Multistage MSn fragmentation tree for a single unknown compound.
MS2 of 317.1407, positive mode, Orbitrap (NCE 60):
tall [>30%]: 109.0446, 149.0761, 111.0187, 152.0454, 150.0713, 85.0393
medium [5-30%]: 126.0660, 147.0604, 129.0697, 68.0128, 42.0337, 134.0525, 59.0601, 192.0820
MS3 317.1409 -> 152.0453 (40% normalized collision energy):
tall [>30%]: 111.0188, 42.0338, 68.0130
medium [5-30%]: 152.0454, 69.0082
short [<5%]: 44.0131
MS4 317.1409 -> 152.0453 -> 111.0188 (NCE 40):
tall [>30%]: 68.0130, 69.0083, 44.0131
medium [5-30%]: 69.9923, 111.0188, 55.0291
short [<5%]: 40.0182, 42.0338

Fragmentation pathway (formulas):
C16H18FN4O2+ -(C10H12FN)-> C6H6N3O2+ -(C2H3N)-> C4H3N2O2+
Adduct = [M+H]+
Formula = C16H17FN4O2
Smiles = COc1cc(NC(=O)N2CCc3cccc(F)c3C2C)ncn1
